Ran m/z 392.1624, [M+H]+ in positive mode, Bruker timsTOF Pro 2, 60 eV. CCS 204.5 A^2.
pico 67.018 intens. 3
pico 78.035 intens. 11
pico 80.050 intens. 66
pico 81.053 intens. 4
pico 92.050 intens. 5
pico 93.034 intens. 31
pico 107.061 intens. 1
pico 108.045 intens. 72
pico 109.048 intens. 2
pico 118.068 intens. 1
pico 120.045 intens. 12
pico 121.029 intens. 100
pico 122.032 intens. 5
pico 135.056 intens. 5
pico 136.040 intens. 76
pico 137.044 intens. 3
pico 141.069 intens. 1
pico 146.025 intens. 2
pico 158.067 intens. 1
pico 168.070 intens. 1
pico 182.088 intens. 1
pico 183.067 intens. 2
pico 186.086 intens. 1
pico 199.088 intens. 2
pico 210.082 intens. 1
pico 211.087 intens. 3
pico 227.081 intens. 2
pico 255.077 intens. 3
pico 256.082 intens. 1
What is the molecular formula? C22H21N3O4. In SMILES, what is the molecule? CCOc1ccc(NC(=O)c2ccc(NC(=O)c3ccn(C)c(=O)c3)cc2)cc1. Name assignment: N-{4-[(4-ethoxyphenyl)carbamoyl]phenyl}-1-methyl-2-oxo-1,2-dihydropyridine-4-carboxamide.
